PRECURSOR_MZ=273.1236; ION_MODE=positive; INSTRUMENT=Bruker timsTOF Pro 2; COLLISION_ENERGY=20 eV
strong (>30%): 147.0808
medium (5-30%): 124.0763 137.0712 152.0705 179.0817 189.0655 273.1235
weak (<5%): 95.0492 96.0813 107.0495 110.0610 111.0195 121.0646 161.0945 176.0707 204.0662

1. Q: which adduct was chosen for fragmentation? [M+H]+
2. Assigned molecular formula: C15H16N2O3
3. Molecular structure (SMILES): O=C(CC(c1ccc(O)cc1)C1CC1)Nc1cnoc1
